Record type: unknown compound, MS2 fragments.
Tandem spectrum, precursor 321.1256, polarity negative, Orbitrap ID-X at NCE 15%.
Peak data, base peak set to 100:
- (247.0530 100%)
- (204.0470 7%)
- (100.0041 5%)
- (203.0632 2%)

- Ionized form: [M-H]-
- Exact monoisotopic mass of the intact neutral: 322.1329
- Looking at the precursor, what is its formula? C16H18FN2O4-
- Main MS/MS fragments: 247.0530 C12H8FN2O3-, 204.0470 C11H7FNO2-, 100.0041 C3H2NO3-
- The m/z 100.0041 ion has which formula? C3H2NO3-
- Formula: C16H19FN2O4
- Any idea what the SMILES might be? CC(C)(C)OC(=O)NC(Cc1c[nH]c2ccc(F)cc12)C(=O)O
